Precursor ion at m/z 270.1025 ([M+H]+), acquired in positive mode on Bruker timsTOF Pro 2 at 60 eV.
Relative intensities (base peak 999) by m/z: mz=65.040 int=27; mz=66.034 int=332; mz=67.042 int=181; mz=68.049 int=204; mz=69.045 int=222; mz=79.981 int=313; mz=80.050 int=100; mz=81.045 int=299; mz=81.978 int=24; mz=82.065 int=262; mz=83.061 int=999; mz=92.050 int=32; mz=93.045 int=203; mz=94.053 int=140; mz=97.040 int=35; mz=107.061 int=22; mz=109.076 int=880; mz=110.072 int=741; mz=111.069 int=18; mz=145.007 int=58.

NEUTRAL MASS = 269.0946
PRECURSOR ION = C10H16N5O2S+
FRAGMENTS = 110.072 C5H8N3+, 109.076 C6H9N2+, 93.045 C5H5N2+, 83.061 C4H7N2+, 81.045 C4H5N2+, 79.981 H2NO2S+, 69.045 C3H5N2+, 66.034 C4H4N+
FORMULA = C10H15N5O2S
RDBE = 6
GROUPS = sulfonamide, pyrazole
SMILES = CC(NS(=O)(=O)c1cnn(C)c1)c1cnn(C)c1
